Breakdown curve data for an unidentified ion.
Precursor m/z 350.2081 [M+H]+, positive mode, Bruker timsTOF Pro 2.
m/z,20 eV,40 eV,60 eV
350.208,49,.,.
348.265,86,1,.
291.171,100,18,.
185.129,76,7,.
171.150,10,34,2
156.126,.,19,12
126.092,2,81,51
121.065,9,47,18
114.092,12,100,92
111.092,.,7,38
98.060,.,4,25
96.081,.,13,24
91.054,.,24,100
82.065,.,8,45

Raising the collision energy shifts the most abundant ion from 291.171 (C16H23N2O3+) to 91.054 (C7H7+).
FRAGMENTS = 291.171 C16H23N2O3+; 185.129 C9H17N2O2+; 171.150 C9H19N2O+; 156.126 C8H16N2O+; 126.092 C7H12NO+; 121.065 C8H9O+; 114.092 C6H12NO+; 111.092 C6H11N2+
FORMULA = C18H27N3O4
SMILES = CNC(=O)C1(COC)CCCN1CC(=O)NCc1ccccc1OC
